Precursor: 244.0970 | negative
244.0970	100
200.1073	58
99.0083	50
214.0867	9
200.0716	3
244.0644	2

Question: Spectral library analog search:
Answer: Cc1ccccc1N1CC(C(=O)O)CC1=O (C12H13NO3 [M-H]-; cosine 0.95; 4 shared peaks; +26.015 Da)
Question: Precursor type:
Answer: [M-H]-
Question: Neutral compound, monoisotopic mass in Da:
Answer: 245.1052
Question: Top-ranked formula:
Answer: C14H15NO3
Question: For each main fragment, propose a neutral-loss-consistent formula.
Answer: 214.0867 C13H12NO2-; 200.1073 C13H14NO-; 99.0083 C4H3O3-
Question: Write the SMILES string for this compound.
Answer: O=C1CC(C(=O)O)CN1c1ccc2c(c1)CCC2
Question: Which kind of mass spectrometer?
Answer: Orbitrap ID-X
Question: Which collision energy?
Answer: NCE 20
